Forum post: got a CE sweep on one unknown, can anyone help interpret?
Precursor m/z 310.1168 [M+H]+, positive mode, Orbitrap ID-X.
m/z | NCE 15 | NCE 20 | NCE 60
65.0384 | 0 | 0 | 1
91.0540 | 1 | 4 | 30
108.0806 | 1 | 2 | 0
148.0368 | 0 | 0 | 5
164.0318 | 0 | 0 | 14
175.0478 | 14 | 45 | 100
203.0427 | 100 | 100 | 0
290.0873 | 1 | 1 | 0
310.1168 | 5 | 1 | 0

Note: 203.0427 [C8H6F3N2O+] is the top peak at low CE, replaced by 175.0478 [C7H6F3N2+] once the energy is high.
FRAGMENTS	203.0427 C8H6F3N2O+; 175.0478 C7H6F3N2+; 91.0540 C7H7+
FORMULA	C15H14F3N3O
SMILES	O=C(CNc1ccc(C(F)(F)F)cn1)NCc1ccccc1
